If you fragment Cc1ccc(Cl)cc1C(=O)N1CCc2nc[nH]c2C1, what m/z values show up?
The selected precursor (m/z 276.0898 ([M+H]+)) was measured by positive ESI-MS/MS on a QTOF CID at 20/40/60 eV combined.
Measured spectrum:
mz        Intensity ion
-----------------------------
80.050    31        C5H6N+
89.039    11        C7H5+
95.061    7         C5H7N2+
107.061   58        C6H7N2+
125.016   59        C7H6Cl+
153.011   100       C8H6ClO+
170.037   13        C8H9ClNO+
276.091   52        C14H15ClN3O+
CCS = 170.6
